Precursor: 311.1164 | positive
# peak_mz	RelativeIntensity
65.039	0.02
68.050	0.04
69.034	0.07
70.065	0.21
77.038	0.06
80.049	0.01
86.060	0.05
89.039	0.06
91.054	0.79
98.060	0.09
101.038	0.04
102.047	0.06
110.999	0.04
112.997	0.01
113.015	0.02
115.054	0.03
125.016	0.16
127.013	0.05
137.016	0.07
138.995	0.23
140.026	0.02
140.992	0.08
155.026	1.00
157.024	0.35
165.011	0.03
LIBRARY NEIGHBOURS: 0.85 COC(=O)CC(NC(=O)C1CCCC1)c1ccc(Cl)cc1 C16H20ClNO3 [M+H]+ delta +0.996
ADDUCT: [M+H]+
CANDIDATE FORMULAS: C15H19ClN2O3 (+2.3 ppm), C11H17F3N4OS (+5.2 ppm), C11H23N2O4PS (-8.0 ppm), C12H19FO8 (+8.8 ppm), C10H17ClF2N6O (-9.4 ppm); 45 CHNOPSFCl formulas within 10 ppm
FORMULA: C15H19ClN2O3
PRECURSOR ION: C15H20ClN2O3+
SMILES: COC(=O)CC(NC(=O)C1CCNC1)c1ccc(Cl)cc1
INSTRUMENT: Bruker timsTOF Pro 2
COLLISION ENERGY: 60 eV
CCS: 178.4
